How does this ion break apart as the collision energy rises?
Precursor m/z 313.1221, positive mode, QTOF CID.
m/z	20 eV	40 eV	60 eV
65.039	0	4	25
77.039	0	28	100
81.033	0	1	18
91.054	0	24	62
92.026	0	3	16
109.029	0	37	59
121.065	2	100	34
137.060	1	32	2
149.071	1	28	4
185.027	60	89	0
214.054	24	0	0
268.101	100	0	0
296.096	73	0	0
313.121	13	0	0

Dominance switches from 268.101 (C13H18NO3S+) to 77.039 (C6H5+) across the collision energy range.
adduct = [M+H]+
formula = C14H20N2O4S
smiles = C1(C(N)=O)CCN(S(=O)(=O)c2ccc(OCC)cc2)CC1
